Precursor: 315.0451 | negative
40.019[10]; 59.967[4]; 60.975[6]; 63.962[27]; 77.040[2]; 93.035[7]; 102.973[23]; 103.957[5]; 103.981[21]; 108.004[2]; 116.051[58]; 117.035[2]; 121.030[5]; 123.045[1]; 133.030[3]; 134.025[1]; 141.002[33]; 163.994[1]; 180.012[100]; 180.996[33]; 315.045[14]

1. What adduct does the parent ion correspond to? [M-H]-
2. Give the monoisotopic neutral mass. 316.0518
3. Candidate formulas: C8H18ClN4O3PS (-0.6 ppm), C9H18Cl2N4O2S (-1.2 ppm), C15H12N2O4S (+1.9 ppm), C10H7F3N6O3 (-2.5 ppm), C10H10ClF5N4 (+3.0 ppm); 42 CHNOPSFCl formulas within 5 ppm
4. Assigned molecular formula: C15H12N2O4S
5. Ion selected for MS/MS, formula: C15H11N2O4S-
6. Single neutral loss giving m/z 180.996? C7H6N2O
7. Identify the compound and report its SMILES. O=C1NN=C(CS(=O)(=O)c2ccccc2)Oc2ccccc21
8. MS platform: Orbitrap ID-X, MSn scans merged into one pseudo-MS2
9. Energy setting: NCE 20/30/40/60 merged
